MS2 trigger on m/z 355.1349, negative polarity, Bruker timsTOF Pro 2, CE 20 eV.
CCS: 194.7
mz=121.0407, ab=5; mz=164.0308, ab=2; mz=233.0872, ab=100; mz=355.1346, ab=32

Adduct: [M-H]-
Formula: C17H20N6OS
Fragments: 233.0872 C11H13N4S-; 121.0407 C6H5N2O-
Smiles: Cc1cc2c(N3CCN(C(=O)CCc4c[nH]cn4)CC3)ncnc2s1
